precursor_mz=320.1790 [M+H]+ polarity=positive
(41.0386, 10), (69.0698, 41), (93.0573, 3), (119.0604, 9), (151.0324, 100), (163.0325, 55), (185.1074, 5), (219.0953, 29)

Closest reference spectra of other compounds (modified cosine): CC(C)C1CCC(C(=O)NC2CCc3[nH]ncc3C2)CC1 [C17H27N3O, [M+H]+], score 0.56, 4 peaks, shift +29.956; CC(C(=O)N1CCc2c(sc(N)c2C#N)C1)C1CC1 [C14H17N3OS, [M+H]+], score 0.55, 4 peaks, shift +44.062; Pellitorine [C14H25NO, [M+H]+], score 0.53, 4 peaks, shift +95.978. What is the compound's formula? C17H25N3OS. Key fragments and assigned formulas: 219.0953 C12H15N2S+, 163.0325 C8H7N2S+, 151.0324 C7H7N2S+, 69.0698 C5H9+, 41.0386 C3H5+. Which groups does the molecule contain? amide, aniline nitrogen, benzene ring, piperidine. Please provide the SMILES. CCCCC(=O)NC(=S)Nc1ccccc1N1CCCCC1. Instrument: Orbitrap ID-X. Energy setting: 60% (normalized).
